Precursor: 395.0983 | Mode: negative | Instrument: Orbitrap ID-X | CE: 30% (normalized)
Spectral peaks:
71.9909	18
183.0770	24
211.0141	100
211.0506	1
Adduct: [M-H]-
Formula: C17H18F2N4O3S
Groups: amide; methoxy; tertiary amine; benzene ring; pyrrolidine; thiazole; aryl fluoride
Smiles: COC1CC(C(N)=O)N(CC(=O)Nc2nc(-c3ccc(F)c(F)c3)cs2)C1
